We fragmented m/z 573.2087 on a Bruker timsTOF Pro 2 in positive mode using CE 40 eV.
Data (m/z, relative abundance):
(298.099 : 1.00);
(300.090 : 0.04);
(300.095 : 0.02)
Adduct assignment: [2M+Na]+. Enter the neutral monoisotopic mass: 275.1092. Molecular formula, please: C14H17N3OS. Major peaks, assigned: 298.099 C14H17N3NaOS+.
